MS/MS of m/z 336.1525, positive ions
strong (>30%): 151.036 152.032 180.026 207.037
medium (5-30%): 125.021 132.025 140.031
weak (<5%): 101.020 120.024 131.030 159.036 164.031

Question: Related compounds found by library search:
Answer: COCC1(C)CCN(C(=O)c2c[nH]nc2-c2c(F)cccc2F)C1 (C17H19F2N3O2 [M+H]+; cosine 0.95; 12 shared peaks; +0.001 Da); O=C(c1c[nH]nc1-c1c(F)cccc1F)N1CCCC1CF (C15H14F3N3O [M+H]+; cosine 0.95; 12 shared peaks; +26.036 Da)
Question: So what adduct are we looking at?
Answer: [M+H]+
Question: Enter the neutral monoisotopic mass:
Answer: 335.1445
Question: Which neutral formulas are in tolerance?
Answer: C17H19F2N3O2 (+2.1 ppm), C17H22FN3OS (-4.6 ppm), C19H26ClNS (-6.6 ppm); 45 CHNOPSFCl formulas within 10 ppm
Question: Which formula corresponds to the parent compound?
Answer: C17H19F2N3O2
Question: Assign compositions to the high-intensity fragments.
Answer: 207.037 C10H5F2N2O+, 164.031 C9H4F2N+
Question: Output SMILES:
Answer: CC(C)OC1CCN(C(=O)c2c[nH]nc2-c2c(F)cccc2F)C1
Question: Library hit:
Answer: 3-(2,6-difluorophenyl)-4-[(3R)-3-(propan-2-yloxy)pyrrolidine-1-carbonyl]-1H-pyrazole
Question: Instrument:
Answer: Bruker timsTOF Pro 2
Question: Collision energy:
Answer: 60 eV
Question: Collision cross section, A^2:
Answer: 174.6
